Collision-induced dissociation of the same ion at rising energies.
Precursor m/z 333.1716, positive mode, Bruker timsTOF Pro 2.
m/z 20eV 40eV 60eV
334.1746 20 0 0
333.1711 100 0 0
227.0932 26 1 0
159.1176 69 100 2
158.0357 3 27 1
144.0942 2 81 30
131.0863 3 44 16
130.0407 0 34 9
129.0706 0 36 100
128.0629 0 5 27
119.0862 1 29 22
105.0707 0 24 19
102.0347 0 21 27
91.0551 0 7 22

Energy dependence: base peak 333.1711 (C20H21N4O+) at low CE -> 129.0706 (C10H9+) at high CE.
Precursor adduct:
[M+H]+
Write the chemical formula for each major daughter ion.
227.0932 C12H11N4O+, 159.1176 C12H15+, 158.0357 C8H4N3O+, 144.0942 C11H12+, 131.0863 C10H11+, 130.0407 C7H4N3+, 129.0706 C10H9+, 128.0629 C10H8+
Anyone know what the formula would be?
C20H20N4O
2D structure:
Cc1cccc(C2CCCN2C(=O)c2nnc3ccccc3n2)c1C
